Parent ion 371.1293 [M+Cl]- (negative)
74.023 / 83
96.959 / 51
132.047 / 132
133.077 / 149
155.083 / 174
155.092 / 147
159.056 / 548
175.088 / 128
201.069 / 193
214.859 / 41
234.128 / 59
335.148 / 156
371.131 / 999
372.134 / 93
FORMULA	C16H21FN4O3
FRAGMENTS	175.088 C10H11N2O-; 159.056 C9H7N2O-; 155.083 C7H11N2O2-; 133.077 C8H9N2-; 74.023 C2H4NO2-
SMILES	CN1C(=O)COC(C(=O)NCC2CC(F)CN2)C1c1cccnc1
INSTRUMENT	Bruker timsTOF Pro 2
COLLISION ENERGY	20/40/60 eV combined
CCS	183.8
